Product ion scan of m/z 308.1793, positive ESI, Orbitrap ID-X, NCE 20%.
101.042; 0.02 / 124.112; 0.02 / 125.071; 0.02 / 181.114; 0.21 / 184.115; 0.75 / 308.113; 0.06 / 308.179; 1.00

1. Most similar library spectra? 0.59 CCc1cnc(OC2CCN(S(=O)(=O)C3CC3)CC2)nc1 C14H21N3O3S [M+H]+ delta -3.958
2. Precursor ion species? [M+H]+
3. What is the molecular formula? C16H25N3OS
4. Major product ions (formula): 184.115 C10H18NS+
5. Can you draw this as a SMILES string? CCc1cnc(OC2CCN(C3CCSCC3)CC2)nc1
